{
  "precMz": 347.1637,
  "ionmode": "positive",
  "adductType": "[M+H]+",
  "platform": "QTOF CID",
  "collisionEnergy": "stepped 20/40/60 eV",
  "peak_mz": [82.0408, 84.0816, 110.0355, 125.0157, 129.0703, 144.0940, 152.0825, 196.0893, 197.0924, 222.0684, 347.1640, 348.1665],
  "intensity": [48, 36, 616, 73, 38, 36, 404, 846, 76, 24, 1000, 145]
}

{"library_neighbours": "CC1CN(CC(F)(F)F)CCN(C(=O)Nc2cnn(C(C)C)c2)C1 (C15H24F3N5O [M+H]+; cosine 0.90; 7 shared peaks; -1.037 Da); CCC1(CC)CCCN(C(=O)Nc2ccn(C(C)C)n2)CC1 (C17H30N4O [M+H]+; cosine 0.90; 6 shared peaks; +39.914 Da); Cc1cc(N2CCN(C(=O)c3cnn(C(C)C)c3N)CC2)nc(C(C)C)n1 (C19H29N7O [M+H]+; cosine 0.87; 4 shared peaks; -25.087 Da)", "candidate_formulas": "C18H23ClN4O (+1.1 ppm), C14H24FN4O3P (-1.7 ppm), C18H31ClS2 (+2.5 ppm), C16H27O6P (+5.5 ppm), C10H24ClFN6O4 (+9.4 ppm); 65 CHNOPSFCl formulas within 10 ppm", "formula": "C18H23ClN4O", "diagnostic_ions": "125.0157 = chlorobenzyl, 84.0816 = tetrahydropyridinium (piperidine type)", "smiles": "CC(C)n1ccc(NC(=O)N2CCC(c3cccc(Cl)c3)CC2)n1"}
